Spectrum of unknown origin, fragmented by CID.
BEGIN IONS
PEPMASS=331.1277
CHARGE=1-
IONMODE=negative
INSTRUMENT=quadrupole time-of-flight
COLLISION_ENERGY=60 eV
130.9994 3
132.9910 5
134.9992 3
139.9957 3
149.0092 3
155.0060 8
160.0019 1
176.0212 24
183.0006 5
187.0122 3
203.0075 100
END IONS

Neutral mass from [M-H]-: 331.1277 + 1.0073 = 332.1350 Da.
Taking C15H19F3N2O3 from the 61 candidates at 10 ppm (+0.6 ppm error, RDBE 6).
Breaking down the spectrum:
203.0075 C7H2F3N2O2-, loss of C8H16O
183.0006 C7HF2N2O2-, loss of C8H17FO
176.0212 C6H3F3N2O-, loss of C9H15O2
155.0060 C6HF2N2O-, loss of C9H17FO2
Structural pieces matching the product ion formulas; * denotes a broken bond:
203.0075 *Oc1cc(C(F)(F)F)ncc1NC(*)=O
176.0212 *Nc1cnc(C(F)(F)F)cc1O*
Name: N-[4-methoxy-6-(trifluoromethyl)pyridin-3-yl]-3-(oxan-3-yl)propanamide; Formula: C15H19F3N2O3; SMILES: COc1cc(C(F)(F)F)ncc1NC(=O)CCC1CCCOC1
